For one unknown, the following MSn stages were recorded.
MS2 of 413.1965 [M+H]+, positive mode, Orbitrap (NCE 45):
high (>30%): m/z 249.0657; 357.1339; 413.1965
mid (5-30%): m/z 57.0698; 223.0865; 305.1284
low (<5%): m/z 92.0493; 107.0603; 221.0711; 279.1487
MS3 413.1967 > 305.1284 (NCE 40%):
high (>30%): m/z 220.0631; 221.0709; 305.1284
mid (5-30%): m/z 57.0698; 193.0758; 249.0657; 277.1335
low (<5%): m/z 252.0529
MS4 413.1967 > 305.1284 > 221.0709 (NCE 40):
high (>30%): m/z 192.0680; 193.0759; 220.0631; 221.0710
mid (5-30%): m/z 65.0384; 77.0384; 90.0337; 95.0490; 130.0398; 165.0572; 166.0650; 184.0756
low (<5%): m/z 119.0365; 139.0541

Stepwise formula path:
C25H25N4O2+ -(C6H8N2)-> C19H17N2O2+ -(C5H8O)-> C14H9N2O+
1. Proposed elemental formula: C25H24N4O2
2. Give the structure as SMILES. CC(C)Cn1c(=O)c(-c2ccc(C(=O)NCc3ccncc3)cc2)nc2ccccc21
3. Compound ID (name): 4-[4-(2-METHYLPROPYL)-3-OXO-3,4-DIHYDROQUINOXALIN-2-YL]-N-[(PYRIDIN-4-YL)METHYL]BENZAMIDE
